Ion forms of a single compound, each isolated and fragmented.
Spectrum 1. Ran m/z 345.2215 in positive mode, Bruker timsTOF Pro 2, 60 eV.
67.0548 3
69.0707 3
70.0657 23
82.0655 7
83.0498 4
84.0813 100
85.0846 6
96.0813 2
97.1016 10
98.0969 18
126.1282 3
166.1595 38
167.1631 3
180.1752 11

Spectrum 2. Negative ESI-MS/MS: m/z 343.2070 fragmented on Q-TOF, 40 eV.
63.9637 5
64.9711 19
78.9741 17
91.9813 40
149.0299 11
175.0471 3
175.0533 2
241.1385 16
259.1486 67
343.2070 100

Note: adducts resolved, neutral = 344.2142 from 345.2215 as [M+H]+, 344.2143 from 343.2070 as [M-H]-.
Which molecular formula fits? C17H32N2O3S. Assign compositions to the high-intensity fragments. from the [M-H]- precursor, 259.1486 C12H23N2O2S-, 241.1385 C12H21N2OS-, 91.9813 CH2NO2S-, 78.9741 HNO2S-, 64.9711 HO2S-. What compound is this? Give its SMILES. O=S(=O)(CC1CCOC1)NCC1CCCN1CC1CCCCC1.
